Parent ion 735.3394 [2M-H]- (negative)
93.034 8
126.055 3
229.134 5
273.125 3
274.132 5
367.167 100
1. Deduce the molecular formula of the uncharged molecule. C21H24N2O4
2. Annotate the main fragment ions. 367.167 C21H23N2O4-; 229.134 C14H17N2O-; 93.034 C6H5O-
3. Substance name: (2R)-1-[({[4-(phenoxymethyl)phenyl]methyl}carbamoyl)methyl]pyrrolidine-2-carboxylic acid
4. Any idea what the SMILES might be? O=C(CN1CCCC1C(=O)O)NCc1ccc(COc2ccccc2)cc1
5. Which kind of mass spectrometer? Bruker timsTOF Pro 2
6. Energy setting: 20/40/60 eV combined
7. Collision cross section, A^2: 265.3
